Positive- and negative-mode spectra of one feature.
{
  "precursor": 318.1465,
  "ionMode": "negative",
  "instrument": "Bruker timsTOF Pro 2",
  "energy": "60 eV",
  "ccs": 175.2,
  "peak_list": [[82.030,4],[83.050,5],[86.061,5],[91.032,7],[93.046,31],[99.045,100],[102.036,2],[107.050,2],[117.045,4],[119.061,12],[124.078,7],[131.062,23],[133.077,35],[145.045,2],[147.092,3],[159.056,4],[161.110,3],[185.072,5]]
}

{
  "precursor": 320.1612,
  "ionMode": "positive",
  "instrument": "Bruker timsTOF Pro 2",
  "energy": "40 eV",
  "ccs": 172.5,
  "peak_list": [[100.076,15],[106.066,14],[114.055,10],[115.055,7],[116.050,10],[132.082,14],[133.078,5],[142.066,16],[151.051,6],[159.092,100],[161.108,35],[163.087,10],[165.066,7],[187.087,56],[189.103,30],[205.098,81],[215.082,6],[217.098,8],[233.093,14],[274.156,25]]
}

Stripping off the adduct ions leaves 319.1538 from 318.1465 as [M-H]-; 319.1539 from 320.1612 as [M+H]+.
Chemical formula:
C16H21N3O4
Key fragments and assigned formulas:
from the [M-H]- precursor, 133.077 C8H9N2-; 131.062 C8H7N2-; 119.061 C7H7N2-; 99.045 C5H7O2-; 93.046 C5H5N2-
Elucidated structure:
O=C(O)c1cccc(N2CCCC(C(=O)N3CCOCC3)C2)n1
Identify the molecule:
6-[3-(morpholine-4-carbonyl)piperidin-1-yl]pyridine-2-carboxylic acid
